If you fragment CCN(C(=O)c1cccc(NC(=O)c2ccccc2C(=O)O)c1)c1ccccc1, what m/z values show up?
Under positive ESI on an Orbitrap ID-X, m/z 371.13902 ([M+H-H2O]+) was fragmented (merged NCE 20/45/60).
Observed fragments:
strong (>30%): 222.05477 [C14H8NO2+] 250.04980 [C15H8NO3+] 371.13882 [C23H19N2O3+]
medium (5-30%): 120.04372 [C7H6NO+] 148.07501 [C9H10NO+] 194.05971 [C13H8NO+]
weak (<5%): 92.04900 [C6H6N+] 95.04851 [C6H7O+] 166.06503 [C12H8N+] 240.06499 [C14H10NO3+]
